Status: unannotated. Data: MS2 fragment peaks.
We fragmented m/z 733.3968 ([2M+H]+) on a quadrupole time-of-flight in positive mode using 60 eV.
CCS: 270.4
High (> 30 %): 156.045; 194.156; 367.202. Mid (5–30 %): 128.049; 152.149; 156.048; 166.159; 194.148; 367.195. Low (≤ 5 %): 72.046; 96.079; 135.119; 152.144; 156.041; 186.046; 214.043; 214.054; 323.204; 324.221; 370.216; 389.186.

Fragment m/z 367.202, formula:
C22H27N2O3+
Predicted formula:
C22H26N2O3
Unsaturation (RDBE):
11
Key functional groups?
ester; amide; benzene ring; pyridine; pyrrolidine
2D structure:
CC1(C)CC2CC(C)(CN2C(=O)COC(=O)c2ccc3ccccc3n2)C1
Substance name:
2-oxo-2-{1,3,3-trimethyl-6-azabicyclo[3.2.1]octan-6-yl}ethyl quinoline-2-carboxylate
